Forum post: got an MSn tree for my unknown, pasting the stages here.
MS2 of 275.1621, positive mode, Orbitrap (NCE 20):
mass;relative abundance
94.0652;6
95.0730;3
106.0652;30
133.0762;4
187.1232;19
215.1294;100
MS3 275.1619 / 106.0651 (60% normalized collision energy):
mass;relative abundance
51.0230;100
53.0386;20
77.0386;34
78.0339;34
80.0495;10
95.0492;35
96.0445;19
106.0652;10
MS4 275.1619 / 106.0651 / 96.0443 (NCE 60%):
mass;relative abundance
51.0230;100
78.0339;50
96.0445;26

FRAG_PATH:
C13H19N6O+, minus C6H11N5O gives C7H8N+
ADDUCT	[M+H]+
FORMULA	C13H18N6O
SMILES	c1(C(C)(C)NC(N)=O)cn(CCc2cccnc2)nn1
